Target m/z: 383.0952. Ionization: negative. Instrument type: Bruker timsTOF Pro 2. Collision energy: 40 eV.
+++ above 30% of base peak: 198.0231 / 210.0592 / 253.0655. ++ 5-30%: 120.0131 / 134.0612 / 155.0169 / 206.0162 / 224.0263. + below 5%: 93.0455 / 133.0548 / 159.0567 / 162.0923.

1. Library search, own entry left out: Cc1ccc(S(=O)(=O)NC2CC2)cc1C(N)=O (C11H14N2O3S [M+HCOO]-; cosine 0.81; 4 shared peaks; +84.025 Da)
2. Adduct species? [M+Cl]-
3. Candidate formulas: C16H20N4O3S (+0.5 ppm), C11H15F3N8O2 (-3.5 ppm), C10H21N8O2PS (+3.5 ppm), C18H21ClN2O3 (+5.0 ppm), C16H17FN4O4 (+6.9 ppm); 85 CHNOPSFCl formulas within 10 ppm
4. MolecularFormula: C16H20N4O3S
5. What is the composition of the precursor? C16H20ClN4O3S-
6. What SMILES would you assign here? Cc1ccc(S(=O)(=O)NC2CC2)cc1C(=O)NC(C)c1ncc[nH]1
